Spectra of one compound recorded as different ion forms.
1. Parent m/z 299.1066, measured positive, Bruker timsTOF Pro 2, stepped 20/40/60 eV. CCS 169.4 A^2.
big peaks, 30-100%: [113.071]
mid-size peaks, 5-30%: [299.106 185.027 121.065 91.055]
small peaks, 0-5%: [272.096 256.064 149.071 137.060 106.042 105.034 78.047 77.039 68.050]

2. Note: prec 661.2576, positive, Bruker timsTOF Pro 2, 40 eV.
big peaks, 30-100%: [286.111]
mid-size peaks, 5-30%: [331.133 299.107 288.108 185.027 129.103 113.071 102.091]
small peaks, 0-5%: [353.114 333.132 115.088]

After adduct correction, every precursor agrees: 330.1255 from 299.1066 as [M+H-CH3OH]+; 330.1252 from 661.2576 as [2M+H]+.
formula: C14H22N2O5S
fragments: from the [2M+H]+ precursor, 286.111 C13H20NO4S+; 185.027 C8H9O3S+; 129.103 C6H13N2O+; 113.071 C5H9N2O+; 102.091 C5H12NO+
smiles: COCCN(C(C)C(N)=O)S(=O)(=O)c1ccc(OC)c(C)c1
